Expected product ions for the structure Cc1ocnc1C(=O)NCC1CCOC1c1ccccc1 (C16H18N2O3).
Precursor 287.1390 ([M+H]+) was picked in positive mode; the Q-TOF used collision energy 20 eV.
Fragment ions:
BIG PEAKS (30-100%): m/z 110.024	139.051
MID-SIZE PEAKS (5-30%): m/z 127.050	143.086
SMALL PEAKS (0-5%): m/z 161.097
CCS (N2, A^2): 162.8
